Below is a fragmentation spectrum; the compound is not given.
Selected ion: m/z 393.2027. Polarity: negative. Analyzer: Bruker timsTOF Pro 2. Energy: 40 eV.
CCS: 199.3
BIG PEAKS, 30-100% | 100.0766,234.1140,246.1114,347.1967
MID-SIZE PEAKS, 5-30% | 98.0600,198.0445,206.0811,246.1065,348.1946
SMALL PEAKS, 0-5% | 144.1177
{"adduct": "[M+HCOO]-", "formula": "C19H28N2O4", "smiles": "CC(C)(C)C(=O)NCCC(=O)NC(C)(C)c1ccc2c(c1)OCCO2"}
